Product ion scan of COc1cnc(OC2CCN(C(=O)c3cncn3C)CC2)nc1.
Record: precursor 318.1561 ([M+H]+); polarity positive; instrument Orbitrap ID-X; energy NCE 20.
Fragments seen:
strong (>30%): 192.1129 [C10H14N3O+]
medium (5-30%): 109.0395 [C5H5N2O+] 127.0500 [C5H7N2O2+] 138.0660 [C6H8N3O+] 318.1558 [C15H20N5O3+]
weak (<5%): 95.0602 [C5H7N2+] 110.0598 [C6H8NO+]
